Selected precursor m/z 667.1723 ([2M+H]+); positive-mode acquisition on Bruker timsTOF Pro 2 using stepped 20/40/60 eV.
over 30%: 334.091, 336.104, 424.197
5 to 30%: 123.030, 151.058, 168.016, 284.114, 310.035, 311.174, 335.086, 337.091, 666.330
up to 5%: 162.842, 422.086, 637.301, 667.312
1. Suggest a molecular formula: C17H16FNO3S
2. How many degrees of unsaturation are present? 10
3. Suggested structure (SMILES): CCC1c2ccsc2CCN1C(=O)c1ccc(C(=O)O)cc1F
